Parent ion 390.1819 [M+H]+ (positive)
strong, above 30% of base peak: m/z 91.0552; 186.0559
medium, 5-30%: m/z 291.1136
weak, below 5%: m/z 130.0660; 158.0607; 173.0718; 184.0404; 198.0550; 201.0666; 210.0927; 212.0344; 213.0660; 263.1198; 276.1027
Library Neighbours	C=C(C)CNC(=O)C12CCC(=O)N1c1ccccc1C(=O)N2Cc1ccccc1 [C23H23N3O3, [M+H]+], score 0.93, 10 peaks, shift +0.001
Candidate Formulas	C23H23N3O3 (+1.8 ppm), C18H24ClN7O (+4.0 ppm), C13H33ClN5O2PS (-9.0 ppm); 93 CHNOPSFCl formulas within 10 ppm
Formula	C23H23N3O3
Fragments	291.1136 C18H15N2O2+, 201.0666 C11H9N2O2+, 186.0559 C11H8NO2+, 158.0607 C10H8NO+, 91.0552 C7H7+
Diagnostic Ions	91.0552 = benzyl/tropylium
Rdbe	14
Smiles	O=C1c2ccccc2N2C(=O)CCC2(C(=O)NCC2CC2)N1Cc1ccccc1
Instrument	Bruker timsTOF Pro 2
Collision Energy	40 eV
Ccs	189.5
